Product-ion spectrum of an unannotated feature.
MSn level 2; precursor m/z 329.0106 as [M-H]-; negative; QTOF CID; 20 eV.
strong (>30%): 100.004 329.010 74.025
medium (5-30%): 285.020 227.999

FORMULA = C13H12Cl2N2O4
SMILES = O=C(O)CNC(=O)C1CCN(c2ccc(Cl)c(Cl)c2)C1=O
